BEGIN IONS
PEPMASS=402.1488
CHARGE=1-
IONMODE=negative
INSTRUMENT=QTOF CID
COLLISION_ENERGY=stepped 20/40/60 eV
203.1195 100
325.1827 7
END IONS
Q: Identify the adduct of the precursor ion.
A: [M+HCOO]-
Q: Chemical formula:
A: C19H23N3O2S
Q: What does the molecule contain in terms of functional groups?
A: amide; urea; benzene ring; piperidine; thiophene
Q: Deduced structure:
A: Cc1ccsc1CNC(=O)N1CCC(NC(=O)c2ccccc2)CC1
Q: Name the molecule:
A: 4-benzamido-N-[(3-methylthiophen-2-yl)methyl]piperidine-1-carboxamide
